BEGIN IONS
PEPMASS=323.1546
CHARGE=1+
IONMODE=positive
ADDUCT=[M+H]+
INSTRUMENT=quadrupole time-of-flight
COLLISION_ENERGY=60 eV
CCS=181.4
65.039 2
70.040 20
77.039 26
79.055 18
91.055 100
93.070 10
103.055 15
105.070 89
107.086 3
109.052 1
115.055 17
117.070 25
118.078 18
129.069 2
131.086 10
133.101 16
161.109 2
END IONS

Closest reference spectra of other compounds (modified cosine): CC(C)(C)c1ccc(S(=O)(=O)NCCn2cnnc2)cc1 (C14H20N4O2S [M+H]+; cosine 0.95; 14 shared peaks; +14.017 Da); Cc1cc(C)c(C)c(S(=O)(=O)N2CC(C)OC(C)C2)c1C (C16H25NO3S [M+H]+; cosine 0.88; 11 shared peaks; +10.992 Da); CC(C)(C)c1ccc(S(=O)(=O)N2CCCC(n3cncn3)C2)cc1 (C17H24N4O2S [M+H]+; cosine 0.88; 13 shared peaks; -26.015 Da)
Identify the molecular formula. C15H22N4O2S
Molecular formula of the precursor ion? C15H23N4O2S+
Give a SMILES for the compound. CC(Cn1cncn1)NS(=O)(=O)c1ccc(C(C)(C)C)cc1
